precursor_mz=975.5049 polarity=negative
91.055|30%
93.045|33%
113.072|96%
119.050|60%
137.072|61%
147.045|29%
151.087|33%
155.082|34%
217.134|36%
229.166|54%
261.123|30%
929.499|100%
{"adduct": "[M+HCOO]-", "formula": "C46H66N12O9", "precursor_ion": "C47H67N12O11-", "fragments": "929.499 C46H65N12O9-, 217.134 C13H17N2O-, 119.050 C8H7O-", "neutral_losses": "CH2O2 (formic acid from the adduct) to 929.499", "rdbe": "20", "smiles": "CCC(C)C(NC(=O)C(Cc1ccc(O)cc1)NC(=O)C(NC(=O)C(N)CCCN=C(N)N)C(C)C)C(=O)NC(Cc1cnc[nH]1)C(=O)N1CCCC1C(=O)NC(Cc1ccccc1)C(=O)O", "name": "Angiotensin iii", "instrument": "Orbitrap ID-X", "collision_energy": "merged NCE 15/20/60"}
